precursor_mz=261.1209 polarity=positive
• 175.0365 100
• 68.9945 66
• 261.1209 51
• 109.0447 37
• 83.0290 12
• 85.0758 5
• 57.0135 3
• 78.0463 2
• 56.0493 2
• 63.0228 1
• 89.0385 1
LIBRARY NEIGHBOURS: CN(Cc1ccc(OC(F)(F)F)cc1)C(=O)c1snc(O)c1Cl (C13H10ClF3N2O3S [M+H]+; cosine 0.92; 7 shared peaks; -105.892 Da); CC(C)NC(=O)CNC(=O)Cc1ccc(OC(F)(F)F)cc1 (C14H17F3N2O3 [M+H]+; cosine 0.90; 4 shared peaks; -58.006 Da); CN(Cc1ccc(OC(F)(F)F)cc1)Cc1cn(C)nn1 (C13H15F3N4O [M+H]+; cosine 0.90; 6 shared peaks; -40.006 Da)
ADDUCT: [M+H]+
FORMULA: C12H15F3N2O
FRAGMENTS: 175.0365 C8H6F3O+; 85.0758 C4H9N2+; 68.9945 CF3+
SMILES: FC(F)(F)Oc1ccc(CN2CCNCC2)cc1
INSTRUMENT: Orbitrap ID-X, MSn scans merged into one pseudo-MS2
COLLISION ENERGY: stepped or merged NCE 15/20/30/40/60
